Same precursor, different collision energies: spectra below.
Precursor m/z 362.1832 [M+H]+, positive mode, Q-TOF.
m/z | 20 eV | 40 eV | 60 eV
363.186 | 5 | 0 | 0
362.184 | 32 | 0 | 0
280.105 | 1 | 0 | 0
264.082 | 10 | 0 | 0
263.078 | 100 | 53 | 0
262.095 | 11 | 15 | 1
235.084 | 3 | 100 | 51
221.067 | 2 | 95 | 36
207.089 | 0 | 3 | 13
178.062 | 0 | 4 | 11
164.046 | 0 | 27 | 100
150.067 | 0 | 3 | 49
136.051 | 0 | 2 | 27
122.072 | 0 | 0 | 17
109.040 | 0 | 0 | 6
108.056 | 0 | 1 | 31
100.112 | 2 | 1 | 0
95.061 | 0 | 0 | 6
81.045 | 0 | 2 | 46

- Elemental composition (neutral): C17H23N5O4
- What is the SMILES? O=c1c2nc(CCC(=O)NC3CCCCC3)c(=O)[nH]c2n(C)c(=O)n1C
